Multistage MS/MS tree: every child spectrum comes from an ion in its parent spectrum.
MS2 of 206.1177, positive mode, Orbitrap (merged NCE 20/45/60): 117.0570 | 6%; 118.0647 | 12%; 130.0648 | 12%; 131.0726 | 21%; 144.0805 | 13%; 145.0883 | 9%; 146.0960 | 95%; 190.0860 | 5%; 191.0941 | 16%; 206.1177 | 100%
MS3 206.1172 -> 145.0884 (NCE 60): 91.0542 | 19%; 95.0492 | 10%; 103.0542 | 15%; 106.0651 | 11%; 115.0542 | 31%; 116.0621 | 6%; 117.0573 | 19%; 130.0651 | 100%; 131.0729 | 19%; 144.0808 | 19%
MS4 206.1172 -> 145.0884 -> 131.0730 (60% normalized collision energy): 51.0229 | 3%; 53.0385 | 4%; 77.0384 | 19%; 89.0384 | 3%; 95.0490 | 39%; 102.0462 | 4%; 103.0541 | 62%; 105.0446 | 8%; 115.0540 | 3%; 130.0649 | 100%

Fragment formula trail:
C12H16NO2+ -(C2H5O2)-> C10H11N+ -(CH2)-> C9H9N+
- Give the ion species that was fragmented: [M+H]+
- Which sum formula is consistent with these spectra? C12H15NO2
- Connectivity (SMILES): CN(C)c1ccc(C2(C(=O)O)CC2)cc1
